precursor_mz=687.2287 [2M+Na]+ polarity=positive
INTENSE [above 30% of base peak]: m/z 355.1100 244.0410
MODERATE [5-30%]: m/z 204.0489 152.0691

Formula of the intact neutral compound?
C17H20N2O3S
Write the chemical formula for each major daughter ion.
152.0691 C6H11NNaO2+
Tentative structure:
OC(=O)C1CCCCN1C(=O)CCCc1nc2ccccc2s1
Exam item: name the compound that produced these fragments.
(2R)-1-[4-(1,3-benzothiazol-2-yl)butanoyl]piperidine-2-carboxylic acid
Which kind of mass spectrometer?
Bruker timsTOF Pro 2
Energy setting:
60 eV
Collision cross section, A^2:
244.9
